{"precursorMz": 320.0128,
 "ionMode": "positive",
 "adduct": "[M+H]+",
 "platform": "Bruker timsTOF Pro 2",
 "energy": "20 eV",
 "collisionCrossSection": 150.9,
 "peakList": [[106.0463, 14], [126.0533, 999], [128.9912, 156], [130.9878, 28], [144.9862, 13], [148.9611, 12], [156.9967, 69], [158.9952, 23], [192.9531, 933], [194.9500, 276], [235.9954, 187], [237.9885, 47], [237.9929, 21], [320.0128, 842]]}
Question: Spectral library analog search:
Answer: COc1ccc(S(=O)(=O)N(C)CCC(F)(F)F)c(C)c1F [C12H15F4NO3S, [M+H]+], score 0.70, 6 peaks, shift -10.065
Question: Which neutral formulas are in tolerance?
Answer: C10H10ClF4NO2S (-0.5 ppm), C16H5N3O3S (+1.1 ppm), C15H10ClNO3S (-4.6 ppm); 77 CHNOPSFCl formulas within 10 ppm
Question: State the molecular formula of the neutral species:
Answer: C10H10ClF4NO2S
Question: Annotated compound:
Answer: 2-chloro-5-fluoro-N-methyl-N-(3,3,3-trifluoropropyl)benzene-1-sulfonamide
Question: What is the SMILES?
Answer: Clc1ccc(F)cc1S(=O)(=O)N(C)CCC(F)(F)F
